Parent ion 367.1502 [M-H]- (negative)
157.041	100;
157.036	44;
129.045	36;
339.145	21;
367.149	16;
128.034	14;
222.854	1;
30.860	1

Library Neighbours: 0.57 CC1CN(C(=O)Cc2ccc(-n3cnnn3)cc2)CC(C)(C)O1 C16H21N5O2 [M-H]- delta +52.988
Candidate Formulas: C16H19F3N6O (+0.6 ppm), C15H30Cl2N4S (+1.8 ppm), C15H21FN6O4 (-9.1 ppm), C17H24F4O4 (-9.8 ppm); 82 CHNOPSFCl formulas within 10 ppm
Formula: C16H19F3N6O
Smiles: CC1CN(C(=O)Cc2ccc(-n3cnnn3)cc2)CCN1CC(F)(F)F
Instrument: Bruker timsTOF Pro 2
Collision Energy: 20/40/60 eV combined
Ccs: 187.4
